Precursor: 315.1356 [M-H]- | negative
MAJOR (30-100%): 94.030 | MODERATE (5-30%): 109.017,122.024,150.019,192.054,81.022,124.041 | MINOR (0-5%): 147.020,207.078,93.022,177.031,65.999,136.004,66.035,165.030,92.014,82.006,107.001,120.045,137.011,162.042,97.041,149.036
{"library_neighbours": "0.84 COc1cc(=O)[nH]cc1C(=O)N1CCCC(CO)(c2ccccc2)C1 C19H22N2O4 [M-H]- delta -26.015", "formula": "C17H20N2O4", "smiles": "CC(Cc1ccc(O)cc1)N(C)C(=O)c1c[nH]c(=O)cc1OC", "instrument": "Bruker timsTOF Pro 2", "collision_energy": "60 eV", "ccs": "171.4"}
